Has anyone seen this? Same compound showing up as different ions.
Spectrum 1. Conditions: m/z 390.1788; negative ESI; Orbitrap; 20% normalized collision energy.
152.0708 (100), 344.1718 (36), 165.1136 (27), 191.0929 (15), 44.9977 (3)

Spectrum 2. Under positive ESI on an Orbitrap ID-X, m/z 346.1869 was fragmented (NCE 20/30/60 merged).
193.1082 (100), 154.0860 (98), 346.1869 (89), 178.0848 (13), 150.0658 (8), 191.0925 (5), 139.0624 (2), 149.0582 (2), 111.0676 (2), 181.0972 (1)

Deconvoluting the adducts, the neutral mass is 345.1806 from 390.1788 as [M+HCOO]-; 345.1796 from 346.1869 as [M+H]+.
{"formula": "C17H23N5O3", "fragments": "from the [M+HCOO]- precursor, 344.1718 C17H22N5O3-", "smiles": "COc1cc(NC(=O)Nc2c(C)nc(N(C)C)nc2C)cc(OC)c1"}
